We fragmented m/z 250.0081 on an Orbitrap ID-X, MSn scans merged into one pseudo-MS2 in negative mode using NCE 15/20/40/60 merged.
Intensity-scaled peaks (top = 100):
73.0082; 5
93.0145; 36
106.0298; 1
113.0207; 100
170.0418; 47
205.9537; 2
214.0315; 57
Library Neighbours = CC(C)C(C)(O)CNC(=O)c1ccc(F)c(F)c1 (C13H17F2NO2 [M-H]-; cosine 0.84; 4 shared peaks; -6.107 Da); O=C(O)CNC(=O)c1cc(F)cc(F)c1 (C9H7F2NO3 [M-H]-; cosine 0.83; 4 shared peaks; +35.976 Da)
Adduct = [M+Cl]-
Neutral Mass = 215.0394
Formula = C9H7F2NO3
Smiles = O=C(O)CNC(=O)c1ccc(F)c(F)c1
